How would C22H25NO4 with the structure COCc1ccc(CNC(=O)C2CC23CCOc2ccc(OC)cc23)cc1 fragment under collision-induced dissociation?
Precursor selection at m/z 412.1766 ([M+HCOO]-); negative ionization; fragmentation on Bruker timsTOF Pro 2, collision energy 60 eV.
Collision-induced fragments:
mass/charge	RA
174.0693	100
351.1428	15
156.0596	7
158.0357	6
183.0338	5
159.0463	4
CCS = 205.9
